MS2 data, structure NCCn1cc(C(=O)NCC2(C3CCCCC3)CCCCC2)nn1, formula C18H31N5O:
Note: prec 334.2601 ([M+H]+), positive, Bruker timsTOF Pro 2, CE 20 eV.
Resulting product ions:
**High (over 30%)** 111.0559 334.2607
**Mid (5 to 30%)** 97.1017 156.0887 196.2068 263.2125 291.2193 306.2545
**Low (up to 5%)** 83.0612 83.0861 109.1016 123.1179 179.1801
